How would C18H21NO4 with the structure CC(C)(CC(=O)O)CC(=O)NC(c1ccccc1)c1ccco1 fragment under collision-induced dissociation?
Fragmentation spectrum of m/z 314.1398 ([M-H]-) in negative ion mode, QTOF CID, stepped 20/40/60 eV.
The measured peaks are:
97.0666: 106 = C6H9O-, 114.0926: 102 = C6H12NO-, 154.0663: 154 = C11H8N-, 157.0544: 64, 170.0613: 147 = C11H8NO-, 172.0770: 888 = C11H10NO-, 270.1507: 334 = C17H20NO2-, 314.1409: 1000 = C18H20NO4-
CCS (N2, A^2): 178.1
